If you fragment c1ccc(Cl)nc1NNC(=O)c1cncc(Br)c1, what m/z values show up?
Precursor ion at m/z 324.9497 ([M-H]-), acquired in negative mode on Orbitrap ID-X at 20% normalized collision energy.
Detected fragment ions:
324.9486 100 C11H7BrClN4O-
167.9962 22 C6H3ClN3O-
